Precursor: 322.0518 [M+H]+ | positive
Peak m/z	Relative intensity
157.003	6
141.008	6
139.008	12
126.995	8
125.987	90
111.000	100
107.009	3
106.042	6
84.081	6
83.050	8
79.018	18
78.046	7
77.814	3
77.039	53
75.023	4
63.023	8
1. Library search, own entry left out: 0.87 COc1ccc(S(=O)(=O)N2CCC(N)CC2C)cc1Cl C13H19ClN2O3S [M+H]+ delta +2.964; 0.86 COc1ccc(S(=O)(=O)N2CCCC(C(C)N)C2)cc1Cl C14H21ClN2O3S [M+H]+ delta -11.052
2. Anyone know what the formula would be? C12H16ClNO5S
3. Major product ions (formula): 126.995 C6H4ClO+; 111.000 C6H4Cl+; 84.081 C5H10N+; 83.050 C5H7O+; 79.018 C5H3O+; 78.046 C6H6+; 77.039 C6H5+; 63.023 C5H3+
4. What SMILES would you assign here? COc1ccc(S(=O)(=O)NC2CC(O)C(O)C2)cc1Cl
5. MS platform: Bruker timsTOF Pro 2
6. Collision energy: 60 eV
7. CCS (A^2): 242.4
